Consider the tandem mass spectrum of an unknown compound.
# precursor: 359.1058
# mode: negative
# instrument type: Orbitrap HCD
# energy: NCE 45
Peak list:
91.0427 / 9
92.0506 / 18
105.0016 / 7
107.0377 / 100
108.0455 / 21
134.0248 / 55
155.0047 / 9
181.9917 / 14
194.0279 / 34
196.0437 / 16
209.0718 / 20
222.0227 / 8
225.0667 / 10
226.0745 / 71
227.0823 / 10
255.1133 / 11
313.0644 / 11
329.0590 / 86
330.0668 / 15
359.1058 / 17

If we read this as [M-H]-, the neutral should be 359.1058 + 1.0073 = 360.1131 Da.
54 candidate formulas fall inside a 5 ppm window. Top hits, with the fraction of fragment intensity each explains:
C11H17FN8O3S +0.7 ppm, 100%
C12H21N6O3PS -0.7 ppm, 100%
C18H17FN2O5 +2.6 ppm, 92%
C18H20N2O4S -3.6 ppm, 100%
Equal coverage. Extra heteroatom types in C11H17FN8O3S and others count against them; C18H20N2O4S stands (-3.6 ppm, RDBE 10).
MS2 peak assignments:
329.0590 C16H13N2O4S-, loss of C2H6
226.0745 C13H10N2O2-, loss of C5H9O2S
194.0279 C9H8NO2S-, loss of C9H11NO2
134.0248 C7H4NO2-, loss of C11H15NO2S
107.0377 C6H5NO-, loss of C12H14NO3S
Cleavage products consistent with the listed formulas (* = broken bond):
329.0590 *Oc1ccccc1NC(=O)c1ccccc1NS(=O)(=O)C1CC1
226.0745 *Nc1ccccc1C(=O)Nc1ccccc1O*
194.0279 *c1ccccc1NS(=O)(=O)C1CC1
134.0248 *Oc1ccccc1NC(*)=O
Chemical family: Benzene and substituted derivatives / Anilides
Confirmed: CCOc1ccccc1NC(=O)c1ccccc1NS(=O)(=O)C1CC1 (C18H20N2O4S).
